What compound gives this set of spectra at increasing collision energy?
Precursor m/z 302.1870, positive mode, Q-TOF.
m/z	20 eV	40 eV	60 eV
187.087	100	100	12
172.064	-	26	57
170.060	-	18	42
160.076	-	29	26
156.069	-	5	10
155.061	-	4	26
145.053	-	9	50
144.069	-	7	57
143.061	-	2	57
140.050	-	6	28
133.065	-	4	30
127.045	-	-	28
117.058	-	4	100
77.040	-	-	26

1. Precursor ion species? [M+H]+
2. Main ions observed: 187.087 C11H11N2O+; 172.064 C10H8N2O+; 170.060 C11H8NO+; 156.069 C10H8N2+; 155.061 C10H7N2+; 144.069 C9H8N2+; 143.061 C9H7N2+; 140.050 C10H6N+
3. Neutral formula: C17H23N3O2
4. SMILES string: COc1ccc(-c2n[nH]cc2CNCC2CCCOC2)cc1
5. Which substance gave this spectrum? {[3-(4-methoxyphenyl)-1H-pyrazol-4-yl]methyl}[(oxan-3-yl)methyl]amine
